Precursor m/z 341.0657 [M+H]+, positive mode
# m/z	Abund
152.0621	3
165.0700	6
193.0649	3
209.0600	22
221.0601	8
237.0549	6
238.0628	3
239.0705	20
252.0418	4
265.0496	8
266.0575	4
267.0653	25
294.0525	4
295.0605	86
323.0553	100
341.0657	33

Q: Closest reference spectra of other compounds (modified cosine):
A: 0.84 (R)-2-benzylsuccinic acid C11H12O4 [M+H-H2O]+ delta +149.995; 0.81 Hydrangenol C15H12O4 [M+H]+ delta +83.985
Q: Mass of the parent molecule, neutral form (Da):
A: 340.0583
Q: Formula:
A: C18H12O7
Q: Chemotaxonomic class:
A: Benzopyrans / 1-benzopyrans
Q: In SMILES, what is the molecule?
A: C12(O)C=COC1Oc1cc3oc4cccc(O)c4c(=O)c3c(OC)c12
Q: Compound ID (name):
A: Austocystin I
Q: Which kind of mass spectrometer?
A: Orbitrap ID-X, MSn scans merged into one pseudo-MS2
Q: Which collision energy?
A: stepped or merged NCE 20/30/40/60
